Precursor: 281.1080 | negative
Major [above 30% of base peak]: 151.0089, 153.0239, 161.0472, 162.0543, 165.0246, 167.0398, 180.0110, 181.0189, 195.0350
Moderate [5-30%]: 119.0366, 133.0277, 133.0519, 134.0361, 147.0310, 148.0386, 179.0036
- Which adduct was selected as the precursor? [M-H]-
- Neutral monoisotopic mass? 282.1150
- Formula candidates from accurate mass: C12H18N4O2S (+0.8 ppm), C10H20FN2O4P (+2.9 ppm), C12H15FN4O3 (+8.7 ppm), C14H16F2N2O2 (-9.6 ppm); 26 CHNOPSFCl formulas within 10 ppm
- Give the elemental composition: C12H18N4O2S
- What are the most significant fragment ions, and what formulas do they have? 181.0189 C6H5N4OS-, 167.0398 C6H7N4S-, 161.0472 C7H5N4O-, 153.0239 C5H5N4S-, 151.0089 C5H3N4S-
- Neutral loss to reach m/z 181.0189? C6H12O
- SMILES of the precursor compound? CCC(O)(CC)CNc1ncnc2c1NC(=O)CS2
- Instrument: Bruker timsTOF Pro 2
- Energy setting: 40 eV
- Collision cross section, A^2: 167.7
